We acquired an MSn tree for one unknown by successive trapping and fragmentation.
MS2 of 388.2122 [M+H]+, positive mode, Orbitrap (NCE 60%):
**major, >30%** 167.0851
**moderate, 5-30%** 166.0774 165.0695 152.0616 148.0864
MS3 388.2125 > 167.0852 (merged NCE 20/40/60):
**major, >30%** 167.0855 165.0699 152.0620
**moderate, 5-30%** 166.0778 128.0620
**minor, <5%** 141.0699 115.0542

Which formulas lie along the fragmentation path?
C23H26N5O+ -(C10H15N5O)-> C13H11+
formula	C23H25N5O
smiles	Cc1ccc(N2CC(N(C)C(=O)NC(c3ccccc3)c3ccccc3)C2)nn1
